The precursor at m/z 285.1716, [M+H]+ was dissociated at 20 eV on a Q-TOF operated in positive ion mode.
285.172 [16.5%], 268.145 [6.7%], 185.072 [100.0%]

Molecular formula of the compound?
C16H20N4O
Major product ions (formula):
268.145 C16H18N3O+, 185.072 C11H9N2O+
IHD?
9
What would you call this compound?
1-[1-(2-methylphenyl)-1H-pyrazole-4-carbonyl]piperidin-4-amine
Structure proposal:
Cc1ccccc1-n1cc(C(=O)N2CCC(N)CC2)cn1
